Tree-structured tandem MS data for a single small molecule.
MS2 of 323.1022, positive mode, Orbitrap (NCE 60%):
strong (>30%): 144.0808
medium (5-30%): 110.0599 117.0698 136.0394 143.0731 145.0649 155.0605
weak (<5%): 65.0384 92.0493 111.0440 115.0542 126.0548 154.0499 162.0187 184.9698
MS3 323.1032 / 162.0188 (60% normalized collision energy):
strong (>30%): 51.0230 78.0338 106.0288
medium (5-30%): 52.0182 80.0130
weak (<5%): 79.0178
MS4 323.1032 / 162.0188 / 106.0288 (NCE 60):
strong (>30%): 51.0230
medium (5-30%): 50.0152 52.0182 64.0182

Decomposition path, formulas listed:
C18H15N2O4+, minus C10H11NO gives C8H4NO3+, minus C2O2 gives C6H4NO+
1. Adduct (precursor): [M+H]+
2. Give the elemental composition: C18H14N2O4
3. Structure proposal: O=C(Nc1cc(O)cc(C(=O)O)c1)Nc1ccc2ccccc2c1
4. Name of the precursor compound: FzM1.8
